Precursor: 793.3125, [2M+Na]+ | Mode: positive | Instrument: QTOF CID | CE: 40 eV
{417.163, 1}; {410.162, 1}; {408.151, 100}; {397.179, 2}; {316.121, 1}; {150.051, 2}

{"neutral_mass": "385.1613", "formula": "C18H22F3N3O3"}
